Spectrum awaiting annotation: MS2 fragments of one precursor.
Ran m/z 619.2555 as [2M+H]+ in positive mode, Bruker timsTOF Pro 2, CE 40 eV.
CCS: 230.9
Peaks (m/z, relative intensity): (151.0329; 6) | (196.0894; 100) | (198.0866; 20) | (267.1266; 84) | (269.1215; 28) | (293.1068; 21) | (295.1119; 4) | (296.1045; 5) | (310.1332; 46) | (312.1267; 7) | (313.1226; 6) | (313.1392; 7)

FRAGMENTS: 267.1266 C14H20ClN2O+; 196.0894 C11H15ClN+
FORMULA: C15H20ClN3O2
RDBE: 7
GROUPS: amide; urea; benzene ring; piperidine; aryl chloride
SMILES: CC(NC(N)=O)C(=O)N1CCCCC1c1cccc(Cl)c1
